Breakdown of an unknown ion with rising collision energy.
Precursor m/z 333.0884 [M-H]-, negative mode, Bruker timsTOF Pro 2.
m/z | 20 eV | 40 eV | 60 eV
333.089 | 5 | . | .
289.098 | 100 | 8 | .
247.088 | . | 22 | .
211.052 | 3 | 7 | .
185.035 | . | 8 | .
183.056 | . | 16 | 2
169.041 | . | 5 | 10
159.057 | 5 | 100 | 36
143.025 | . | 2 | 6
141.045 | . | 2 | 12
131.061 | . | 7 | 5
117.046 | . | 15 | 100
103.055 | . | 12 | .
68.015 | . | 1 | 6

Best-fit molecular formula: C19H14N2O4
Give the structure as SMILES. c1coc(-c2cccc(NC(=O)C3Cc4ccccc4C(=O)O3)c2)n1
